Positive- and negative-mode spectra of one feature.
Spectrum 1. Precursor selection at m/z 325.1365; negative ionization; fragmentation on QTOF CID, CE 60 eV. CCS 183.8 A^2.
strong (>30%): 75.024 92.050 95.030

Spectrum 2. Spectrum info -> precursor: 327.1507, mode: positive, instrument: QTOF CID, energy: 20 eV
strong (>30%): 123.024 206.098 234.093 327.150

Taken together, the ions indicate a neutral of 326.1438 from 325.1365 as [M-H]-; 326.1434 from 327.1507 as [M+H]+.
{"formula": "C19H19FN2O2", "fragments": "from the [M+H]+ precursor, 234.093 C13H13FNO2+, 206.098 C12H13FNO+, 123.024 C7H4FO+", "smiles": "O=C(Nc1ccccc1)C1CCCN(C(=O)c2ccccc2F)C1"}
